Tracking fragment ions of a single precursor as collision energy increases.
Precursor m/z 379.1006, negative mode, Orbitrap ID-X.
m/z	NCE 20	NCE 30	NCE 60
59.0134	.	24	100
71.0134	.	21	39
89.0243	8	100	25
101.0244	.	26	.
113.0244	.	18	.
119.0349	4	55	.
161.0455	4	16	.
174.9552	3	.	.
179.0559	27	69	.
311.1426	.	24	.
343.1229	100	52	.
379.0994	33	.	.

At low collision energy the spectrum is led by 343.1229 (C12H23O11-); at high energy, 59.0134 (C2H3O2-) takes over.
- Fragmented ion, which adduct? [M+Cl]-
- Formula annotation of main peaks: 343.1229 C12H23O11-, 179.0559 C6H11O6-, 161.0455 C6H9O5-, 119.0349 C4H7O4-, 113.0244 C5H5O3-, 101.0244 C4H5O3-, 89.0243 C3H5O3-, 71.0134 C3H3O2-
- Best-fit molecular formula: C12H24O11
- Deduced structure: OCC(O)C(O)C(OC1OC(CO)C(O)C(O)C1O)C(O)CO
